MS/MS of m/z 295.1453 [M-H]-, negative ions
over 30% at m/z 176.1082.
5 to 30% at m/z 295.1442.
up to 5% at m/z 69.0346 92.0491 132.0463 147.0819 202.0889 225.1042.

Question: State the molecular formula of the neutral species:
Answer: C18H20N2O2
Question: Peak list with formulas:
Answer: 202.0889 C12H12NO2-, 176.1082 C11H14NO-
Question: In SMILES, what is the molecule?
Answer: CCCC(=O)NC(C(=O)Nc1ccccc1)c1ccccc1
Question: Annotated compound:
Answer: N-[phenyl(phenylcarbamoyl)methyl]butanamide
Question: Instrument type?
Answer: Bruker timsTOF Pro 2
Question: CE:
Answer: stepped 20/40/60 eV
Question: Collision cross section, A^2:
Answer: 185.8
